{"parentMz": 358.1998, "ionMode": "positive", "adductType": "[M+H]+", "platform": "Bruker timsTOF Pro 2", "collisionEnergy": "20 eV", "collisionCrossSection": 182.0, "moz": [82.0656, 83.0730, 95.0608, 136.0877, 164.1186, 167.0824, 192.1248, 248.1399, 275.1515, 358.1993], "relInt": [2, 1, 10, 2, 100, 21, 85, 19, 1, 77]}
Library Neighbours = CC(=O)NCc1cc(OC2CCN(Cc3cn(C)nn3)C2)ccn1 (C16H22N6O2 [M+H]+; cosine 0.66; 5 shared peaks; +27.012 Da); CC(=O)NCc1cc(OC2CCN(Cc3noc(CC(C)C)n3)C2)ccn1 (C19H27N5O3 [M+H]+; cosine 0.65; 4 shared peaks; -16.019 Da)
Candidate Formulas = C15H32ClNO6 (+2.0 ppm), C14H32NO7P (+2.5 ppm), C11H25F2N7O4 (-3.0 ppm), C17H23N7O2 (+3.4 ppm), C14H24F5N5 (-7.5 ppm); 43 CHNOPSFCl formulas within 10 ppm
Formula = C17H23N7O2
Fragments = 248.1399 C13H18N3O2+, 192.1248 C9H14N5+, 167.0824 C8H11N2O2+, 164.1186 C9H14N3+, 95.0608 C5H7N2+
Smiles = CC(=O)NCc1cc(OC2CCN(Cc3nnnn3C3CC3)C2)ccn1
